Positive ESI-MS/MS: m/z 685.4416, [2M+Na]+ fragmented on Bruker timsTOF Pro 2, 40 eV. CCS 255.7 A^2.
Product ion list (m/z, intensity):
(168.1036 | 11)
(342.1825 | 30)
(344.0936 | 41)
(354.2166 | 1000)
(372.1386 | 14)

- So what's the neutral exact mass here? 331.2260
- Molecular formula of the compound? C19H29N3O2
- Note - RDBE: 7
- Can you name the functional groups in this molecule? amide, urea, benzene ring, piperidine
- Predicted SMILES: c1ccccc1C(=O)NCC1CCCN(C(=O)N(CC)C(C)C)C1
